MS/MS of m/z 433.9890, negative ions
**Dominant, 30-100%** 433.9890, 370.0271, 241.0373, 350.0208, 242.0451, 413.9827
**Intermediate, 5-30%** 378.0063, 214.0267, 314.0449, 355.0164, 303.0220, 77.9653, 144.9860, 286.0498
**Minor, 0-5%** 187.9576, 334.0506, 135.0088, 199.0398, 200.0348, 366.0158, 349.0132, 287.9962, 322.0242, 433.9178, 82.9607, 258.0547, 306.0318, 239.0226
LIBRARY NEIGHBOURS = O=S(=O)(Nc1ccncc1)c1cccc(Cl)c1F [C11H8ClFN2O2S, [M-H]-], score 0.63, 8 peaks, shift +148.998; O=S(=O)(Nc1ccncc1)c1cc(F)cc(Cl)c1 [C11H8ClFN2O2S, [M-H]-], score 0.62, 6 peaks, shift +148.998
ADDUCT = [M-H]-
CANDIDATE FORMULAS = C15H5Cl2F2N9O (+0.1 ppm), C12H6Cl2F3N9O2 (-2.5 ppm), C15H10ClN7O3S2 (-2.8 ppm), C19H11ClFNO6S (-3.9 ppm); 148 CHNOPSFCl formulas within 5 ppm
FORMULA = C19H11ClFNO6S
RDBE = 14
SMILES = N(c1cc(O)c2c(=O)c3c(O)cccc3oc2c1)S(=O)(=O)c1cccc(Cl)c1F
NAME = PGAM1-IN-1
INSTRUMENT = Orbitrap ID-X
COLLISION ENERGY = 45% (normalized)
